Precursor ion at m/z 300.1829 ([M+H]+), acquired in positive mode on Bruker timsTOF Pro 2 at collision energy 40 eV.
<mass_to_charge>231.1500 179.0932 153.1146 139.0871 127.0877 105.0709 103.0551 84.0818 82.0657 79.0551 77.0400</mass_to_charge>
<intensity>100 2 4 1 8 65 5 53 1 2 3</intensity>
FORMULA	C16H21N5O
FRAGMENTS	231.1500 C14H19N2O+, 105.0709 C8H9+, 84.0818 C5H10N+
GROUPS	urea, benzene ring, pyrrolidine
SMILES	C1CCC(Cn2cncn2)N1C(=O)NCCc1ccccc1
